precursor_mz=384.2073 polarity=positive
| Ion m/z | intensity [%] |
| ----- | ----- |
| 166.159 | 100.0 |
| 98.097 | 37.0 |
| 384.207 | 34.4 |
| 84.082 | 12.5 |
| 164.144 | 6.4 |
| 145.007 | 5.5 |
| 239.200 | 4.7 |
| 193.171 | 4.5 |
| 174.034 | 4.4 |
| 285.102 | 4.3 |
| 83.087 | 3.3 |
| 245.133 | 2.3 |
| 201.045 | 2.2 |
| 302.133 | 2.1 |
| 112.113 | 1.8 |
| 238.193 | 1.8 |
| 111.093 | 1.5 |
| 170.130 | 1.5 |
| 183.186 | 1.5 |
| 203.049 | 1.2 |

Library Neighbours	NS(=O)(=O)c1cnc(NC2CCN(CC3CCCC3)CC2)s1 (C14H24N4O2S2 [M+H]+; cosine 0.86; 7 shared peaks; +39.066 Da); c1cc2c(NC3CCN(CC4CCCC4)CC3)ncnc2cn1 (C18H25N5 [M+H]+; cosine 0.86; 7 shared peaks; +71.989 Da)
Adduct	[M+H]+
Neutral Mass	383.1991
Formula	C17H29N5O3S
Precursor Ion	C17H30N5O3S+
Fragments	166.159 C11H20N+; 164.144 C11H18N+; 145.007 C4H5N2O2S+; 98.097 C6H12N+; 84.082 C5H10N+
Groups	amide, tertiary amine, sulfonamide, piperidine, pyrazole
Smiles	Cn1cc(S(=O)(=O)NCC(=O)NC2CCN(CC3CCCC3)CC2)cn1
Name	N-[1-(cyclopentylmethyl)piperidin-4-yl]-2-(1-methyl-1H-pyrazole-4-sulfonamido)acetamide
Instrument	Bruker timsTOF Pro 2
Collision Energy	40 eV
Ccs	193.2
